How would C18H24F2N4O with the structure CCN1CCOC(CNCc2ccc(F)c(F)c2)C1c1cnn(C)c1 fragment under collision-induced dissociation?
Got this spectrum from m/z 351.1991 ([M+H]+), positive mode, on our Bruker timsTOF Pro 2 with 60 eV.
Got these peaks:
idx, ProductMz, Relative intensity, assignment
1, 72.082, 3, C4H10N+
2, 80.051, 2, 
3, 84.045, 3, C4H6NO+
4, 95.061, 8, 
5, 96.069, 12, C5H8N2+
6, 97.076, 4, C5H9N2+
7, 98.061, 6, C5H8NO+
8, 101.021, 4, 
9, 107.030, 2, 
10, 107.062, 3, 
11, 109.077, 6, 
12, 125.072, 69, C6H9N2O+
13, 127.036, 100, C7H5F2+
Ion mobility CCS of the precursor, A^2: 178.8
